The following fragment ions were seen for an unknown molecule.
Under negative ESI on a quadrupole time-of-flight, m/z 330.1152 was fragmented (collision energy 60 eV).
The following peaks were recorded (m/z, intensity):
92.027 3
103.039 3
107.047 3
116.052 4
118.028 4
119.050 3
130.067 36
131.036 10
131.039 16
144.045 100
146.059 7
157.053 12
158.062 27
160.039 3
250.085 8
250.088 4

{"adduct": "[M-H]-", "formula": "C18H18FNO4", "smiles": "COc1cc(CNC(=O)C(C)c2ccccc2F)ccc1C(=O)O"}
